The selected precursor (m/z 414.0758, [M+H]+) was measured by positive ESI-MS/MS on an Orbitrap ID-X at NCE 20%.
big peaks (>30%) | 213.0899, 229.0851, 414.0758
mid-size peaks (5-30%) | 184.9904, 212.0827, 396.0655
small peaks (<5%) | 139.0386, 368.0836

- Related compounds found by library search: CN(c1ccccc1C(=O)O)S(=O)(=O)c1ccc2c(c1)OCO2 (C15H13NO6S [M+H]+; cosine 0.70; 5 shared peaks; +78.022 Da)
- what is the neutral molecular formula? C19H15N3O6S
- Main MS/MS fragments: 396.0655 C19H14N3O5S+; 368.0836 C19H16N2O4S+; 212.0827 C12H10N3O+; 184.9904 C7H5O4S+
- Which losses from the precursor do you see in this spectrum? H2O (water) to 396.0655, NO2 (a nitro radical) to 368.0836
- Please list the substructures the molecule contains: carboxylic acid, aniline nitrogen, nitro, sulfonamide, benzene ring, pyridine
- Common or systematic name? Alofanib
- Structure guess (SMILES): Cc1cc([N+](=O)[O-])c(NS(=O)(=O)c2cccc(C(=O)O)c2)cc1-c1cccnc1
